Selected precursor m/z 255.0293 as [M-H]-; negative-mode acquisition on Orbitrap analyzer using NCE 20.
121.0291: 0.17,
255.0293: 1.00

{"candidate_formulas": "C12H10F2O2S (-1.5 ppm), C14H8O5 (-2.3 ppm), C15H9FOS (+3.0 ppm); 14 CHNOPSFCl formulas within 5 ppm", "formula": "C14H8O5", "fragments": "121.0291 C7H5O2-", "rdbe": "11", "class": "Anthraquinones", "np_class": "Polyketides; Polycyclic aromatic polyketides", "groups": "ketone, phenol, benzene ring", "name": "Purpurin", "smiles": "O=C1c2ccccc2C(=O)c2c(O)c(O)cc(O)c21", "reported_from": "Rubia tinctorum, Cinchona calisaya, Rubia wallichiana, among others"}
